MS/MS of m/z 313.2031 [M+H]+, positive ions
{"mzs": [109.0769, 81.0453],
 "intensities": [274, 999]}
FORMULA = C18H24N4O
GROUPS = lactam; secondary amine; benzene ring; pyrazole
SMILES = CCn1nccc1CNCC1CC(=O)N(C)C1c1ccccc1
INSTRUMENT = Bruker timsTOF Pro 2
COLLISION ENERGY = 60 eV
CCS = 173.1
